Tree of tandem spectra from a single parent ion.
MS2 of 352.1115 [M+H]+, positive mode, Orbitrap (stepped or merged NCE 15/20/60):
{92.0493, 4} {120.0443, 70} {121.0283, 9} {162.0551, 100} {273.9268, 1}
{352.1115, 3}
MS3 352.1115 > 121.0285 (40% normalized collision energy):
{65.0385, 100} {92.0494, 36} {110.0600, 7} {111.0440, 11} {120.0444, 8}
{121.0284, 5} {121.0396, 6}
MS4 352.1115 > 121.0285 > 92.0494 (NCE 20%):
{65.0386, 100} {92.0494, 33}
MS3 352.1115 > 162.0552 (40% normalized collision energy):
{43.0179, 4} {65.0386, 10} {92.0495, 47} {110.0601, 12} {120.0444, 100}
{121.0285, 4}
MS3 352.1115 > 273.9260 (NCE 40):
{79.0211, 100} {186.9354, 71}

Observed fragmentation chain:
C19H18N3O2S+ -(C10H10N2S)-> C9H8NO2+
formula	C19H17N3O2S
smiles	CC(=O)Nc1ccc(C(=O)Nc2cc(-c3cccs3)ccc2N)cc1
